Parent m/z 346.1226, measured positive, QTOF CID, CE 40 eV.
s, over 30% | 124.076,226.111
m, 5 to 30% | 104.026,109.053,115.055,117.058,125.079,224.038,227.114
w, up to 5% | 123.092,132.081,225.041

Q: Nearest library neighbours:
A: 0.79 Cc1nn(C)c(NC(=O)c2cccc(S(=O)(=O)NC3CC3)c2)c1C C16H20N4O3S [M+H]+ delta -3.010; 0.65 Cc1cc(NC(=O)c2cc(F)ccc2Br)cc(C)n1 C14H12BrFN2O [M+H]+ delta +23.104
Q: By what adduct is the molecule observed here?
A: [M+H]+
Q: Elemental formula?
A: C17H19N3O3S
Q: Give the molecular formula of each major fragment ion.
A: 226.111 C14H14N2O+; 224.038 C10H10NO3S+; 123.092 C7H11N2+
Q: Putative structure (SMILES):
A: c1(C(=O)Nc2ccncc2CC)cccc(S(=O)(=O)NC2CC2)c1
